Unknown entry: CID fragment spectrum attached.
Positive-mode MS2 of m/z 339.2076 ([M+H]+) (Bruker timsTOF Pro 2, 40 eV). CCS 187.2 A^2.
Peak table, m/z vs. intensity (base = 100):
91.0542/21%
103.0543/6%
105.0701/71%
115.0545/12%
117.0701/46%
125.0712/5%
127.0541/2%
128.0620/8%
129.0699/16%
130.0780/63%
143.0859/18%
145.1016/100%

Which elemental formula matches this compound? C21H26N2O2. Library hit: 3-(2-methylphenyl)-N-{[2-(oxolan-3-yloxy)pyridin-4-yl]methyl}cyclobutan-1-amine. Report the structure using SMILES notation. c1cccc(C2CC(NCc3ccnc(OC4CCOC4)c3)C2)c1C.
